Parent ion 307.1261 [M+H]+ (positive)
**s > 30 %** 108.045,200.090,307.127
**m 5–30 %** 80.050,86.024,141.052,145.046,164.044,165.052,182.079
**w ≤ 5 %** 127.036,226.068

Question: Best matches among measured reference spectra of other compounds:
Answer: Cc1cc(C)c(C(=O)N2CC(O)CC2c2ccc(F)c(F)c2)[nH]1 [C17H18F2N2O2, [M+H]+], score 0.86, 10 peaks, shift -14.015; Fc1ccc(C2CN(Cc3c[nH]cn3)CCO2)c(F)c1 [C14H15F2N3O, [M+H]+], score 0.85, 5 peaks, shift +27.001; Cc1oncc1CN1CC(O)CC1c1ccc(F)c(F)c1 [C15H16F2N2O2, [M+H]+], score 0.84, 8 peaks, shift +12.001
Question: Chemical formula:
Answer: C16H16F2N2O2
Question: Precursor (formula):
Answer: C16H17F2N2O2+
Question: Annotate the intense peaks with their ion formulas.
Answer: 200.090 C10H12F2NO+; 182.079 C10H10F2N+; 165.052 C10H7F2+
Question: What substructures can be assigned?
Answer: amide, alcohol, benzene ring, pyrrolidine, aryl fluoride
Question: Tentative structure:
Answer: Cc1cc[nH]c1C(=O)N1CC(O)CC1c1cc(F)ccc1F
Question: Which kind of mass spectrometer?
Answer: Bruker timsTOF Pro 2
Question: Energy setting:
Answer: 20/40/60 eV combined
Question: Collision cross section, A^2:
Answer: 164.1
